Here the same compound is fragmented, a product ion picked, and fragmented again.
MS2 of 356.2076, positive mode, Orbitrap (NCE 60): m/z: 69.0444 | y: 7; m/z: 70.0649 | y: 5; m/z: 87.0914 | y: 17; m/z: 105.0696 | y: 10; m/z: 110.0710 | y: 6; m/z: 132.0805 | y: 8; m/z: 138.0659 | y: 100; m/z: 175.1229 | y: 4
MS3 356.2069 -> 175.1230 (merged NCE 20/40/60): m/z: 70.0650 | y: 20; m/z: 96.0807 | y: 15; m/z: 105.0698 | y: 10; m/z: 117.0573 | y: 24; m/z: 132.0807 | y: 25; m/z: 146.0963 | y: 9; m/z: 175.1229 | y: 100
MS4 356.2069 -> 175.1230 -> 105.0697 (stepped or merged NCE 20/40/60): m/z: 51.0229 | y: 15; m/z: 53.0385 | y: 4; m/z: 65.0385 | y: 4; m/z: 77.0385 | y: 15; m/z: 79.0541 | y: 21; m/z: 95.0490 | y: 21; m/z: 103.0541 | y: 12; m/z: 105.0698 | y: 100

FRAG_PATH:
C19H26N5O2+ -(C8H11N3O2)-> C11H15N2+ -(C3H6N2)-> C8H9+
How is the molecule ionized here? [M+H]+
Molecular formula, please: C19H25N5O2
What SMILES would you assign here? Cc1ccc(CC(=O)N2CCN(C(=O)Nc3cc(C)nn3C)CC2)cc1
